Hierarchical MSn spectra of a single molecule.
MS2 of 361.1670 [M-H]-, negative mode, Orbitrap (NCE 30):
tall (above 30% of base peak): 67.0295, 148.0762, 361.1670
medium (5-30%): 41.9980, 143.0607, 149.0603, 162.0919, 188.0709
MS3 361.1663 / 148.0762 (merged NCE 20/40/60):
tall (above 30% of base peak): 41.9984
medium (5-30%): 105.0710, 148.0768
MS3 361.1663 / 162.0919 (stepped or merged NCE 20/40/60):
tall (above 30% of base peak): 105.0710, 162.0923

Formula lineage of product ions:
C21H21N4O2-, minus C12H11N3O gives C9H10NO-
C21H21N4O2-, minus C11H9N3O gives C10H12NO-
Candidate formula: C21H22N4O2. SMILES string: Cc1cc(C)cc(C(=O)NCC(=O)NCc2ccccc2-n2ccnc2)c1.
